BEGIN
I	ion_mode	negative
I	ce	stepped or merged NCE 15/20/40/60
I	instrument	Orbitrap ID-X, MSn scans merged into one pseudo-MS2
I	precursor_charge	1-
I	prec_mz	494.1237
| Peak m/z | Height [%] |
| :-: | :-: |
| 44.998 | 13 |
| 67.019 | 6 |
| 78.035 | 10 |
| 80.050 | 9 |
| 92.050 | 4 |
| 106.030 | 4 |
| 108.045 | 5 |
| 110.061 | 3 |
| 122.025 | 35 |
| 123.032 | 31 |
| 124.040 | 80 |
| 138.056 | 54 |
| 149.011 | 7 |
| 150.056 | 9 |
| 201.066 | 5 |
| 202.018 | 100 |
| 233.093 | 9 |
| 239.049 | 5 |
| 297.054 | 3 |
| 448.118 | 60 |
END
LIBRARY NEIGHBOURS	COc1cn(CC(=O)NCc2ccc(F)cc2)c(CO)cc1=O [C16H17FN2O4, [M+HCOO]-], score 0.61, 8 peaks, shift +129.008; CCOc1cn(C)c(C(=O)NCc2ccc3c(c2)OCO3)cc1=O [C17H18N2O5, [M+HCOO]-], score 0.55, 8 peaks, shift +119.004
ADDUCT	[M+HCOO]-
CANDIDATE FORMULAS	C20H23N3O7S (-0.4 ppm), C15H18F3N7O6 (-3.5 ppm), C29H23NS2 (-3.8 ppm); 128 CHNOPSFCl formulas within 5 ppm
FORMULA	C20H23N3O7S
SMILES	COC(=O)c1cc(S(=O)(=O)N2CCCC2C(=O)Nc2ccc3c(c2)OCCO3)cn1C
